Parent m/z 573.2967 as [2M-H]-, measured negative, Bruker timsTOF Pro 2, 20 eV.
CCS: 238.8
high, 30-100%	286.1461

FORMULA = C17H21NO3
FRAGMENTS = 286.1461 C17H20NO3-
RDBE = 8
